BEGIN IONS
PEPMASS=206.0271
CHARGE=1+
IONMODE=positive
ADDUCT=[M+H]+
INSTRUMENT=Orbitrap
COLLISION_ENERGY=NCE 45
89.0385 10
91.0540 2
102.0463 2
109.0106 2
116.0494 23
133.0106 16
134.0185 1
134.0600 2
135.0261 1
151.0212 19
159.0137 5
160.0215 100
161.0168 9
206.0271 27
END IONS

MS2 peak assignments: 160.0215 C9H6NS+, 159.0137 C9H5NS+
The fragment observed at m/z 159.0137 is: C9H5NS+
Which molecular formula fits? C10H7NO2S
Connectivity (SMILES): c1ccccc1-c1csc(C(=O)O)n1
What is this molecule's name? 4-PHENYLTHIAZOLE-2-CARBOXYLIC ACID
